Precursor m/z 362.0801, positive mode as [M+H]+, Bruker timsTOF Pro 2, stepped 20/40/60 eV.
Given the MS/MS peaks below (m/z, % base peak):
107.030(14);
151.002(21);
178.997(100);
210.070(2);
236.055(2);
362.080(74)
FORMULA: C17H16FN3OS2
RDBE: 11
GROUPS: amide; aniline nitrogen; benzene ring; thiophene; thiazole; aryl fluoride
SMILES: O=C(c1cc2cc(F)ccc2s1)N1CCCN(c2nccs2)CC1
